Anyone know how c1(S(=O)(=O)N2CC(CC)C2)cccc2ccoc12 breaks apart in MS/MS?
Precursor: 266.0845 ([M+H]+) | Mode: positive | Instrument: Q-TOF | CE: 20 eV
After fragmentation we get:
| m/z | rel. int. | ion |
|---|---|---|
| 89.0396 | 2 | C7H5+ |
| 117.0342 | 22 | C8H5O+ |
| 180.9960 | 100 | C8H5O3S+ |
| 210.0225 | 14 | C9H8NO3S+ |
| 266.0852 | 26 | C13H16NO3S+ |
CCS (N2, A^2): 154.6
